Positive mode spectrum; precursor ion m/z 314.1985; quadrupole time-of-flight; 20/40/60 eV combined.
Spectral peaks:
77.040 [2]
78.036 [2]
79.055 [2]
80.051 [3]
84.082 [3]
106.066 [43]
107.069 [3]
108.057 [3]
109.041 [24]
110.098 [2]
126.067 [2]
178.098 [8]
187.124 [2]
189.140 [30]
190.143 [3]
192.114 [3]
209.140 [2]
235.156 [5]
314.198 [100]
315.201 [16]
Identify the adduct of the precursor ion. [M+H]+
Molecule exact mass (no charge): 313.1903
Product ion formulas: 235.156 C12H19N4O+; 189.140 C12H17N2+; 178.098 C9H12N3O+; 109.041 C5H5N2O+; 106.066 C7H8N+; 84.082 C5H10N+; 80.051 C5H6N+
Assignment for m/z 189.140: C12H17N2+
Precursor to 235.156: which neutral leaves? C5H5N
Molecular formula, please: C17H23N5O
Please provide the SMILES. CC(c1ccncc1)N1CCC(NC(=O)c2cn(C)cn2)CC1
Any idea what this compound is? 1-methyl-N-{1-[1-(pyridin-4-yl)ethyl]piperidin-4-yl}-1H-imidazole-4-carboxamide
